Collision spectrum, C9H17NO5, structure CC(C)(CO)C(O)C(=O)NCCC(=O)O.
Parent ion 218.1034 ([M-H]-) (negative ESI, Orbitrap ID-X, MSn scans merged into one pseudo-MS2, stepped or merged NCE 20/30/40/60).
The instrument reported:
218.103 35 C9H16NO5-
146.082 58 C6H12NO3-
99.045 11 C5H7O2-
88.040 100 C3H6NO2-
71.050 44 C4H7O-
71.013 10 C3H3O2-
44.014 23 CH2NO-
41.998 13 CNO-
